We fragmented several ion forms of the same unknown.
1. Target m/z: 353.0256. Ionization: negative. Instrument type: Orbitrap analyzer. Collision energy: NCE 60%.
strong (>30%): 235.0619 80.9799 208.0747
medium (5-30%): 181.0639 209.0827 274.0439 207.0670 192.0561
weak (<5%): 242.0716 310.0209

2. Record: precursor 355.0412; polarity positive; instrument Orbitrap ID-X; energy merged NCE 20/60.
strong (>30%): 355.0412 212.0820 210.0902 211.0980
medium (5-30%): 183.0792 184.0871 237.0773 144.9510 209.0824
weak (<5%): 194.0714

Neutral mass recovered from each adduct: 354.0329 from 353.0256 as [M-H]-, 354.0339 from 355.0412 as [M+H]+.
Provide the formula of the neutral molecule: C17H11ClN4OS. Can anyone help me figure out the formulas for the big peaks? from the [M+H]+ precursor, 237.0773 C13H9N4O+; 211.0980 C12H11N4+; 209.0824 C12H9N4+; 194.0714 C12H8N3+; 144.9510 C5H2ClOS+. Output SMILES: O=C(Nc1ccc(-c2nc3ccncc3[nH]2)cc1)c1csc(Cl)c1.
